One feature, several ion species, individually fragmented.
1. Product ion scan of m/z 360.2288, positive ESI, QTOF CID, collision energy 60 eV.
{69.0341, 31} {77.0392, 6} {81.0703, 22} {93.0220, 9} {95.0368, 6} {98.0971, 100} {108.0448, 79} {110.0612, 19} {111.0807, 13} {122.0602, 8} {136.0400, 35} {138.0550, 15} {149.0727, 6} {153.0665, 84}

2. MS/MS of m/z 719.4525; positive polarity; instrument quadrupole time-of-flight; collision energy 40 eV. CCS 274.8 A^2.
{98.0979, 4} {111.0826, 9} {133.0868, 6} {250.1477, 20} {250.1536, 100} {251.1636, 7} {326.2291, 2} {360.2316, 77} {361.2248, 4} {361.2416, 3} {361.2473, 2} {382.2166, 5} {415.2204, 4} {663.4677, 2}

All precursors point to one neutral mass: 359.2215 from 360.2288 as [M+H]+, 359.2226 from 719.4525 as [2M+H]+.
1. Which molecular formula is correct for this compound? C20H29N3O3
2. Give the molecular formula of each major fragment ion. from the [M+H]+ precursor, 153.0665 C7H9N2O2+, 136.0400 C7H6NO2+, 108.0448 C6H6NO+, 98.0971 C6H12N+, 69.0341 C4H5O+
3. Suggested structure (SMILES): CCC1(C)CC1C(=O)N1CC(NC(=O)c2cncc(OC)c2)CCC1C
